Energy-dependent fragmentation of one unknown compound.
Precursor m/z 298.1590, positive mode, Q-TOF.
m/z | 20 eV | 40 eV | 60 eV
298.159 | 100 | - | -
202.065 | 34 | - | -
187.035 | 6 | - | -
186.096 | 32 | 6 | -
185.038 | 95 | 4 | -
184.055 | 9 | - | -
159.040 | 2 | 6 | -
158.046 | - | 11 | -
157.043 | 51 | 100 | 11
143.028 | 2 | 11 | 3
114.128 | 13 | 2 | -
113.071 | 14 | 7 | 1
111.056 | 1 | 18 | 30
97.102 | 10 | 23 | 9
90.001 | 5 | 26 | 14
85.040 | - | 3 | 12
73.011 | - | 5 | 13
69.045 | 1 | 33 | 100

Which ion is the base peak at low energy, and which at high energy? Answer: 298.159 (C14H24N3O2S+) and 69.045 (C3H5N2+), respectively.
Q: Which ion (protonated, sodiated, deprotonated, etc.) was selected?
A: [M+H]+
Q: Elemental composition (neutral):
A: C14H23N3O2S
Q: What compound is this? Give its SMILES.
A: Cc1noc(C(C)SCC(=O)NC2CCC(C)CC2)n1
Q: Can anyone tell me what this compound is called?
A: 2-{[1-(3-methyl-1,2,4-oxadiazol-5-yl)ethyl]sulfanyl}-N-(4-methylcyclohexyl)acetamide
